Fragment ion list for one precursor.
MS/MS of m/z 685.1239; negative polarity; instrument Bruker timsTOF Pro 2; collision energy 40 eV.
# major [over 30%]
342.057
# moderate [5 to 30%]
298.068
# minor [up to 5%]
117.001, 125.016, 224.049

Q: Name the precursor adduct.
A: [2M-H]-
Q: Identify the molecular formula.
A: C15H18ClNO4S
Q: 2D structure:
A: C=CCN(Cc1cc(C(=O)O)ccc1Cl)C1CCS(=O)(=O)C1
